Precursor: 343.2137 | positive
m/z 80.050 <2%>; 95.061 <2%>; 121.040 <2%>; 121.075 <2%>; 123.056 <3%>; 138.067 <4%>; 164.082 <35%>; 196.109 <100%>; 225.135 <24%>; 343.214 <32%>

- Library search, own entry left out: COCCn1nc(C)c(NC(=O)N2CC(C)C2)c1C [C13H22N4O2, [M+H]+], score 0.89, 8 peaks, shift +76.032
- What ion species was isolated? [M+H]+
- Enter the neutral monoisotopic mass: 342.2056
- What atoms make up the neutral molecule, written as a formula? C19H26N4O2
- Write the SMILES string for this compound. COCCn1nc(C)c(NC(=O)N2CC(C)C2c2ccccc2)c1C
- MS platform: Bruker timsTOF Pro 2
- Energy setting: stepped 20/40/60 eV
- Collision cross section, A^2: 187.9
